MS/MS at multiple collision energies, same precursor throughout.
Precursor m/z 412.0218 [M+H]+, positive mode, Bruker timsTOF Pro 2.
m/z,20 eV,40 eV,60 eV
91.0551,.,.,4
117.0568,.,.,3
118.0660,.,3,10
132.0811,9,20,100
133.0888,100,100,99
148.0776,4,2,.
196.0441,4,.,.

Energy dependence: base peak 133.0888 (C9H11N+) at low CE -> 132.0811 (C9H10N+) at high CE.
FRAGMENTS: 133.0888 C9H11N+, 132.0811 C9H10N+, 118.0660 C8H8N+
FORMULA: C17H18BrNO4S
SMILES: COc1cc(S(=O)(=O)N2CCCc3ccccc32)c(OC)cc1Br
NAME: 1-(4-bromo-2,5-dimethoxybenzenesulfonyl)-1,2,3,4-tetrahydroquinoline
